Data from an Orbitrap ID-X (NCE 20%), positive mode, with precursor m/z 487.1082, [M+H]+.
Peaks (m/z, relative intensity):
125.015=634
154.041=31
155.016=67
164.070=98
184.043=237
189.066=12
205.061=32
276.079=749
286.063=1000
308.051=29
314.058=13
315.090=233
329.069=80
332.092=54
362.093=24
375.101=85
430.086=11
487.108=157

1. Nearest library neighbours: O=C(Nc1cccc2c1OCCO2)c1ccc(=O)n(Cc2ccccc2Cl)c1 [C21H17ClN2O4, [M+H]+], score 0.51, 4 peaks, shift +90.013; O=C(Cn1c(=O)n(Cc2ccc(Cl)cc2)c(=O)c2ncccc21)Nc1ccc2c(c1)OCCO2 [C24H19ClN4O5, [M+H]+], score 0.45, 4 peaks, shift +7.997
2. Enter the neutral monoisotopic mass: 486.1016
3. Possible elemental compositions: C16H18ClF2N10O2P (+0.2 ppm), C24H23ClN2O5S (-1.4 ppm), C17H22N6O7S2 (+3.7 ppm); 244 CHNOPSFCl formulas within 5 ppm
4. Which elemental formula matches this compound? C24H23ClN2O5S
5. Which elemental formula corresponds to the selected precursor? C24H24ClN2O5S+
6. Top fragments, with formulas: 286.063 C16H13ClNO2+, 184.043 C8H10NO2S+, 125.015 C7H6Cl+
7. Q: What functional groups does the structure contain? amide; sulfonamide; benzene ring; aryl chloride
8. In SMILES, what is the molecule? c1c(NC(=O)CN(Cc2ccc(Cl)cc2)S(=O)(=O)c2ccc(C)cc2)ccc2c1OCCO2
9. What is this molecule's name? 2-{(4-chlorobenzyl)[(4-methylphenyl)sulfonyl]amino}-N-(2,3-dihydro-1,4-benzodioxin-6-yl)acetamide
